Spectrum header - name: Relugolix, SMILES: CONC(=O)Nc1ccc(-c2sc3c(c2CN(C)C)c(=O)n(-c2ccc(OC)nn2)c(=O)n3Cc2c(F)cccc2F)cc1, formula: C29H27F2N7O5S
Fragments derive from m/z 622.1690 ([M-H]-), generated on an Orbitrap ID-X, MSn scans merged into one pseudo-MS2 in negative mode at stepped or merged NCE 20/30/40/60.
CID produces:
strong (>30%): 378.0654 422.1151
medium (5-30%): 41.9982 167.0611 184.0223 199.0331 226.0201 227.0281 251.0274 275.0939 290.0389 291.0467 334.0760 404.0467 449.1028 549.1503
